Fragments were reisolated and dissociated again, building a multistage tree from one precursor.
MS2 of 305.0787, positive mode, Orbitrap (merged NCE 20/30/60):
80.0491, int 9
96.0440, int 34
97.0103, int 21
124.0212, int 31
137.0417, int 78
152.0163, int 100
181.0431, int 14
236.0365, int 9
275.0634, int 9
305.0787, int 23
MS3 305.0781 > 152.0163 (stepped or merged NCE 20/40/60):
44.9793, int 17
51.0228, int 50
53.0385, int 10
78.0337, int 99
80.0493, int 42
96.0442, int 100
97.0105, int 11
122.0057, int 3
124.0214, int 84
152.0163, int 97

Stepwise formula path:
C15H17N2OS2+ -(C8H11NS)-> C7H6NOS+
Determine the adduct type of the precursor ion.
[M+H-H2O]+
Formula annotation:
C15H18N2O2S2
Inferred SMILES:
CSc1ncccc1C(=O)NCC(C)(O)Cc1ccsc1
